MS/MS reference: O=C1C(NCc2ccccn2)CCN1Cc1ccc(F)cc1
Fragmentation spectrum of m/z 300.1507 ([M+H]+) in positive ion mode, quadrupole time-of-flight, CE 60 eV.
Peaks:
65.0389 5
80.0494 6 C5H6N+
83.0290 12
92.0495 44 C6H6N+
107.0608 7 C6H7N2+
108.0679 4 C6H8N2+
109.0452 100 C7H6F+
118.0647 2 C8H8N+
135.0927 5
CCS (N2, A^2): 169.7
